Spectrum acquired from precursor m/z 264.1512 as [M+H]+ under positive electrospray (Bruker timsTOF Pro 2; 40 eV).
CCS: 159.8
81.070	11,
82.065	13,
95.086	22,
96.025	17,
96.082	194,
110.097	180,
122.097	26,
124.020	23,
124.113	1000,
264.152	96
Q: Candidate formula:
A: C14H18FN3O
Q: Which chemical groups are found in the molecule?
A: amide; tertiary amine; pyridine; pyrrolidine; aryl fluoride
Q: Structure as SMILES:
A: C(=O)(NCC12CCCN1CCC2)c1cncc(F)c1
